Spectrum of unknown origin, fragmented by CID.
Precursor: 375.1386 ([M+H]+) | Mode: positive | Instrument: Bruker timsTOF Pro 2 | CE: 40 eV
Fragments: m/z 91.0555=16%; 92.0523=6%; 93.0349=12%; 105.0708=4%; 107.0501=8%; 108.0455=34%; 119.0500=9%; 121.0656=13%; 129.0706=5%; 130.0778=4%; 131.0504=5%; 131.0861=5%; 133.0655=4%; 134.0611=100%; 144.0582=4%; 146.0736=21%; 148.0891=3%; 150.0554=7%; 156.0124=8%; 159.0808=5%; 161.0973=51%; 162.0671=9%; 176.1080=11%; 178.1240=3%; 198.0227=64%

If [M+H]+ is correct, the neutral compound is 375.1386 - 1.0073 = 374.1313 Da.
Q: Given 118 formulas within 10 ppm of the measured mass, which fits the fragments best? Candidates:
C14H17F3N6O3 -0.3 ppm, 100%
C12H22N8O2S2 +1.6 ppm, 100%
C17H16F2N6O2 +2.8 ppm, 100%
C19H22N2O4S +3.5 ppm, 100%
C19H22N2O4S or C14H17F3N6O3? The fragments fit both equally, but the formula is C19H22N2O4S (+3.5 ppm, RDBE 10).
Annotated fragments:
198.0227 C8H8NO3S+, loss of C11H15NO
161.0973 C11H13O+, loss of C8H10N2O3S
146.0736 C10H10O+, loss of C9H13N2O3S
134.0611 C8H8NO+, loss of C11H15NO3S
121.0656 C8H9O+, loss of C11H14N2O3S
93.0349 C6H5O+, loss of C13H18N2O3S
91.0555 C7H7+, loss of C12H16N2O4S; benzyl/tropylium
Q: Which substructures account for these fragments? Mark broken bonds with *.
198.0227 *S(=O)(=O)c1ccc(NC(C)=O)cc1
161.0973 *CCC(C*)c1ccccc1OC
134.0611 *c1ccc(NC(C)=O)cc1
121.0656 *C(*)c1ccccc1OC
Structure: S(=O)(=O)(c1ccc(NC(C)=O)cc1)N1CCC(c2ccccc2OC)C1 (C19H22N2O4S).
